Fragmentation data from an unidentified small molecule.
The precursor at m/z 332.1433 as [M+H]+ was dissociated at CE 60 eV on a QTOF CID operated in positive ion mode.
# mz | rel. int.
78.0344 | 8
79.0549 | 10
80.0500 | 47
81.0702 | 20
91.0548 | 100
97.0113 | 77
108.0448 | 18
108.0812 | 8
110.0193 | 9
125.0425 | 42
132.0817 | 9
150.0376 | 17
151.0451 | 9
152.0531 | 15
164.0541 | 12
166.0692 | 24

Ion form [M+H]+; neutral M computed as 332.1433 - 1.0073 = 331.1360.
53 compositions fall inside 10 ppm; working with C17H21N3O2S (+1.7 ppm; RDBE 9).
Proposed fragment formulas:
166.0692 C9H12NS+, loss of C8H10N2O2
125.0425 C7H9S+, loss of C10H13N3O2
97.0113 C5H5S+, loss of C12H17N3O2
81.0702 C6H9+, loss of C11H13N3O2S
80.0500 C5H6N+, loss of C12H16N2O2S
Structural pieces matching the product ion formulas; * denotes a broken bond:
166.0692 *CC1CCCc2sc(C)nc21
Record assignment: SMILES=Cc1nc2c(s1)CCCC2CN(C)C(=O)c1ccn(C)c(=O)c1; formula=C17H21N3O2S
Can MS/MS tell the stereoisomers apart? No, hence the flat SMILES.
